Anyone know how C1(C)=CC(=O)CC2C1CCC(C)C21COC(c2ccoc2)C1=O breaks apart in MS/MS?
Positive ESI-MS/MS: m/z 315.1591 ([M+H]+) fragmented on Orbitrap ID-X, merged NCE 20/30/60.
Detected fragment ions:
315.1597[409] "C19H23O4+"
297.1491[162] "C19H21O3+"
269.1538[999] "C18H21O2+"
251.1431[167] "C18H19O+"
241.1589[284] "C17H21O+"
121.0647[430] "C8H9O+"
105.0697[257] "C8H9+"
81.0333[176] "C5H5O+"
